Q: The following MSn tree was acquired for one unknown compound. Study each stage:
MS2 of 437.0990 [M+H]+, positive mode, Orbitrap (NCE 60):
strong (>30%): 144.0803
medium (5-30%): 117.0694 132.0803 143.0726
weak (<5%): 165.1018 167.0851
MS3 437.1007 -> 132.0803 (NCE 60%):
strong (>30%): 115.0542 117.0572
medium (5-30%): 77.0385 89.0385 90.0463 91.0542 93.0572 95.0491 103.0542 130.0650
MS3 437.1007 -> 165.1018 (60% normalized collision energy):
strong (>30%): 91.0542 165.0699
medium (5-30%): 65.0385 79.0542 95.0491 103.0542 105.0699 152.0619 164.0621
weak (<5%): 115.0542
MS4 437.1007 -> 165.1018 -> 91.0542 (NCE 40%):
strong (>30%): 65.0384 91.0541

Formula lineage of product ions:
C20H22FN2O4S2+ -(C11H12FNO4S2)-> C9H10N+
{"formula": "C20H21FN2O4S2", "smiles": "O=S1(=O)CC(NCCc2c[nH]c3ccccc23)C(S(=O)(=O)c2ccc(F)cc2)C1"}
